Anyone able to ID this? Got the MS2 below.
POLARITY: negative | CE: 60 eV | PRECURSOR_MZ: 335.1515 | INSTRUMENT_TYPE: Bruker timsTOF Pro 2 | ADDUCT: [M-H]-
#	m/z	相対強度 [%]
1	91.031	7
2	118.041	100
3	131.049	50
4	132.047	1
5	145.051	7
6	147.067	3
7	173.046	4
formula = C19H20N4O2
smiles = O=C(NCc1nc2cccnc2[nH]1)C1(c2ccccc2)CCOCC1
